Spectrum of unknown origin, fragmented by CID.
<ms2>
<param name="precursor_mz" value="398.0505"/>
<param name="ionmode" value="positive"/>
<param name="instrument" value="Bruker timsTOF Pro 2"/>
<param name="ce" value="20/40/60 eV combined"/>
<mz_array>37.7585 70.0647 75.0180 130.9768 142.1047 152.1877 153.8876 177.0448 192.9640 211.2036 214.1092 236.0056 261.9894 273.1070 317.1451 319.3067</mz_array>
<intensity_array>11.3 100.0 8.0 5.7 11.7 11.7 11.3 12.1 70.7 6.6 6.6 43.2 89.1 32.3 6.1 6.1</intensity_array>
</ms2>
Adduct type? [M+H]+. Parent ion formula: C19H17BrN3O2+. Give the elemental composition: C19H16BrN3O2. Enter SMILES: Cn1c(C(=O)Nc2ccccc2C(N)=O)ccc1-c1ccccc1Br.
